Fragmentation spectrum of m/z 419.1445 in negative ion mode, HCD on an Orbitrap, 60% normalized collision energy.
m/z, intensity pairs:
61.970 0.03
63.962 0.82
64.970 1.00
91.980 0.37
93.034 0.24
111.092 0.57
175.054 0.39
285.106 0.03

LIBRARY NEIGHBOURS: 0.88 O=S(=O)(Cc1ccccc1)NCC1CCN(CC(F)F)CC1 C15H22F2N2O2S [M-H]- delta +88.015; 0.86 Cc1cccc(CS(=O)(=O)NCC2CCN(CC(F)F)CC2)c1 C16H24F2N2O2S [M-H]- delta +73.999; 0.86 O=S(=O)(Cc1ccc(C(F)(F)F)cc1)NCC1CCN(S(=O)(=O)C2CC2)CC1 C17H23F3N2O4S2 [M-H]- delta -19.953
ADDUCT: [M-H]-
CANDIDATE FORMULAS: C18H30Cl2N4OS (+0.1 ppm), C21H25FN2O4S (-0.3 ppm), C32H20O (+0.9 ppm), C13H29N2O11P (+2.1 ppm), C23H26ClFO4 (+3.4 ppm); 98 CHNOPSFCl formulas within 5 ppm
FORMULA: C21H25FN2O4S
PRECURSOR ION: C21H24FN2O4S-
FRAGMENTS: 111.092 C6H11N2-, 91.980 CH2NO2S-, 64.970 HO2S-, 63.962 O2S-, 61.970 NOS-
SMILES: O=C(COc1ccccc1)N1CCC(CNS(=O)(=O)Cc2cccc(F)c2)CC1
